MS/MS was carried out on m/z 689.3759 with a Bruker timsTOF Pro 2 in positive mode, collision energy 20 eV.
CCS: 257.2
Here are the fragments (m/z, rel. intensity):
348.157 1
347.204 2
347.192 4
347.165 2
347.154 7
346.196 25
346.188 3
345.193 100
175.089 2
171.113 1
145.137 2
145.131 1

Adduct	[2M+H]+
Formula	C18H24N4O3
Fragments	345.193 C18H25N4O3+
Smiles	CCC(C)NC(=O)CCNC(=O)NCc1cc(-c2ccccc2)no1
